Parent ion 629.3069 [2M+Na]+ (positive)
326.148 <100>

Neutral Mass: 303.1583
Formula: C16H21N3O3
Fragments: 326.148 C16H21N3NaO3+
Rdbe: 8
Instrument: Bruker timsTOF Pro 2
Collision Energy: 40 eV
Ccs: 245.4
